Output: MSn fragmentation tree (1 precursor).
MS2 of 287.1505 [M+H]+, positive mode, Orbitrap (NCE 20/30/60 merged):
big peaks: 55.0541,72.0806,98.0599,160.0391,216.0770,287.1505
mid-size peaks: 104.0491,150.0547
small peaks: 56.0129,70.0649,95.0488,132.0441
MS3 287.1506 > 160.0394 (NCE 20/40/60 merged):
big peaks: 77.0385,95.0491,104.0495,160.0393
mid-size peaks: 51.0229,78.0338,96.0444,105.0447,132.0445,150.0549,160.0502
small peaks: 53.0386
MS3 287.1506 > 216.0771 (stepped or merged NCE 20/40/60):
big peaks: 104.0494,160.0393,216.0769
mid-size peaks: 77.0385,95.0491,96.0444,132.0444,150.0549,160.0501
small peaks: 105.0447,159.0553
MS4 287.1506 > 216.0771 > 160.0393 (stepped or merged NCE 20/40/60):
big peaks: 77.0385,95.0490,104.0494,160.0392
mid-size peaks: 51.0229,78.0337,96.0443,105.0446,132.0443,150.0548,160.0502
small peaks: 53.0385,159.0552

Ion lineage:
C15H19N4O2+ -(C4H9N)-> C11H10N3O2+ -(C2H4N2)-> C9H6NO2+
1. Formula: C15H18N4O2
2. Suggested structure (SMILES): Cc1noc(-c2ccc(C)c(NC(=O)N3CCCC3)c2)n1
